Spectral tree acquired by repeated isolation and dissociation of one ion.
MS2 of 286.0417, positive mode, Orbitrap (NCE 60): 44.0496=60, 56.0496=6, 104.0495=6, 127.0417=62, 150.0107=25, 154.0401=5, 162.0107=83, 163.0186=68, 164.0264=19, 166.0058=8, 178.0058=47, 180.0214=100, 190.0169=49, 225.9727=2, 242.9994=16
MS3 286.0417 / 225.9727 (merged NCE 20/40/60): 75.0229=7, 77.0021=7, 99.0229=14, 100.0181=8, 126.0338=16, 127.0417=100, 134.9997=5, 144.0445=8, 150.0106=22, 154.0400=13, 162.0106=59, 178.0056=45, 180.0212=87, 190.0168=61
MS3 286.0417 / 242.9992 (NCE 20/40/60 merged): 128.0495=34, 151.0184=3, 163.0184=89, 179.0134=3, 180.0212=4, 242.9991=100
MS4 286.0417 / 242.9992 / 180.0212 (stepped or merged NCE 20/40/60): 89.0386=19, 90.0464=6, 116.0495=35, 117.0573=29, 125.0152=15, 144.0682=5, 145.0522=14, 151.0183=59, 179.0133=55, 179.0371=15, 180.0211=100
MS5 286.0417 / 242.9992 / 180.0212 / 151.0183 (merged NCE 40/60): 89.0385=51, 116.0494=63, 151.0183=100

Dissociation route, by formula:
C11H13ClN3O2S+, minus C2H8N2 gives C9H5ClNO2S+
C11H13ClN3O2S+, minus C2H5N gives C9H8ClN2O2S+
Adduct: [M+H]+
Formula: C11H12ClN3O2S
Smiles: NCCNS(=O)(=O)c1ccc(Cl)c2ccncc12
